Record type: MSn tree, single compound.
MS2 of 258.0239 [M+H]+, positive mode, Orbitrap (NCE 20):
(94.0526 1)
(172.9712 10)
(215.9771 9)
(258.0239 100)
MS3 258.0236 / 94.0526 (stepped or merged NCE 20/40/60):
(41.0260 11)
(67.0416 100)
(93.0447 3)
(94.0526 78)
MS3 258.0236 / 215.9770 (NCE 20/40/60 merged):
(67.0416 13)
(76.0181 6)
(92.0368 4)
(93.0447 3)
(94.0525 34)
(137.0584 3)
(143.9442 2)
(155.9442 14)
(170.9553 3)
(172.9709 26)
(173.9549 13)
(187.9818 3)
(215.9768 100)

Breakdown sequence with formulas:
C9H13BrN3O+, minus C4H7BrNO gives C5H6N2+
C9H13BrN3O+, minus C3H6 gives C6H7BrN3O+
{"formula": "C9H12BrN3O", "smiles": "n1cc(Br)c(C(=O)NC(C)C)cc1N"}
